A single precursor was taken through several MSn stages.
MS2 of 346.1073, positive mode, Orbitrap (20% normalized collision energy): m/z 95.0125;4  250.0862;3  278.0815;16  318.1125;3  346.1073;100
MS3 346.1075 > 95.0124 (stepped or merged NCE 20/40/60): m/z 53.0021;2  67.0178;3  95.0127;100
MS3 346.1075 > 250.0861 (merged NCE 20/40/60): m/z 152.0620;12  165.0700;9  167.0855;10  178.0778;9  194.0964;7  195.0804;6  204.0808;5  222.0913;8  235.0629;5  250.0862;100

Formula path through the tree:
C21H16NO4+ -(C16H13NO2)-> C5H3O2+
C21H16NO4+ -(C5H4O2)-> C16H12NO2+
Which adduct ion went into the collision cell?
[M+H]+
Composition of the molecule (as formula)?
C21H15NO4
Compound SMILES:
Cc1cc(NC(=O)c2ccco2)ccc1-c1cc2ccccc2oc1=O
Substance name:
N-[3-methyl-4-(2-oxo-2H-chromen-3-yl)phenyl]-2-furamide
